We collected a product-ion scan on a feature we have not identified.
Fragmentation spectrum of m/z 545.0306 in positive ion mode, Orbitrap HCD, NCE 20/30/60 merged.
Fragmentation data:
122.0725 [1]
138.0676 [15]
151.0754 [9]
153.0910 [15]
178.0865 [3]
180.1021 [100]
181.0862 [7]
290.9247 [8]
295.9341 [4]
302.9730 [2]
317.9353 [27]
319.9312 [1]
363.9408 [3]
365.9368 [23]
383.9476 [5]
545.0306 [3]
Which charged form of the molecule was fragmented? [M+H]+. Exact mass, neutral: 544.0238. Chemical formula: C23H17Cl2F3N2O4S. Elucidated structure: COc1cc2c(cc1OC)CN(C(=O)c1c(Sc3c(Cl)cccc3Cl)cc(C(F)(F)F)[nH]c1=O)C2.
